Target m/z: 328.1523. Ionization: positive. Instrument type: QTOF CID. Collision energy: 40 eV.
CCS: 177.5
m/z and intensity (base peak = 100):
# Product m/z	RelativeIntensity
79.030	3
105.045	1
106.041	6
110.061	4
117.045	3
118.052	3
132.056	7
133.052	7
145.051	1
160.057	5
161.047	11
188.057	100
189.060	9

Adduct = [M+H]+
Neutral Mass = 327.1444
Precursor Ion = C15H18N7O2+
Formula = C15H17N7O2
Smiles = Cc1noc(C)c1CN(C)C(=O)Nc1cnn(-c2ncccn2)c1
